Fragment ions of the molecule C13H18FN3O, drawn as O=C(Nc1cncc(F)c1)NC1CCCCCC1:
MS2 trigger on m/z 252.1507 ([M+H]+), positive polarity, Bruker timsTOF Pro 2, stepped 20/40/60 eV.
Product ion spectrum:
M/Z               RelativeIntensity
===================================
84.0253           3
86.0411           7
93.0459           2
96.0254           21
113.0517          100
114.1285          5
139.0309          83
252.1509          46
